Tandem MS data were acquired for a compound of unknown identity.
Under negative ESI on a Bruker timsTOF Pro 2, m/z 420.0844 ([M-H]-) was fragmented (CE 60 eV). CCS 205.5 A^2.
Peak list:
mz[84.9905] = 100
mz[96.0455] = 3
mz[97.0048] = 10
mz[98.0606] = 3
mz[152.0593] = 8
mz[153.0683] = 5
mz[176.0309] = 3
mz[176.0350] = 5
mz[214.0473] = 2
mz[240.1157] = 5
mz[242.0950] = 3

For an [M-H]- ion, the uncharged species has mass 420.0844 + 1.0073 = 421.0917 Da.
A 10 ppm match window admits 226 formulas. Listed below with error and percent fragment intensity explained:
C19H15ClF3N5O -0.1 ppm, 100%
C18H15F3N5O2P +0.3 ppm, 100%
C16H18F3N3O5S -0.6 ppm, 100%
Tied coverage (C16H18F3N3O5S / C19H15ClF3N5O). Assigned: C16H18F3N3O5S | -0.6 ppm | RDBE 8
Fragment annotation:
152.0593 C7H8N2O2-, loss of C9H9F3NO3S
98.0606 C5H8NO-, loss of C11H9F3N2O4S
97.0048 C3HN2O2-, loss of C13H16F3NO3S
84.9905 CF3O-, loss of C15H17N3O4S
Observed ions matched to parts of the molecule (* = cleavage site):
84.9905 *OC(F)(F)F
It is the C16H18F3N3O5S compound drawn as O=C(NCC1CS(=O)(=O)C1)NC1CCN(c2cccc(OC(F)(F)F)c2)C1=O.
